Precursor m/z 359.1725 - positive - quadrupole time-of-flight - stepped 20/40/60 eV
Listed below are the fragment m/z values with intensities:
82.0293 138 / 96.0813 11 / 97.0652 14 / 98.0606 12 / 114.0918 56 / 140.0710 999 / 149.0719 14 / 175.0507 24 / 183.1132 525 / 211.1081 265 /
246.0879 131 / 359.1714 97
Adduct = [M+H]+
Formula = C18H22N4O4
Smiles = COc1ccccc1-c1noc(C(C)NC(=O)N2CC3CCC(C2)O3)n1
Name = N-{1-[3-(2-methoxyphenyl)-1,2,4-oxadiazol-5-yl]ethyl}-8-oxa-3-azabicyclo[3.2.1]octane-3-carboxamide
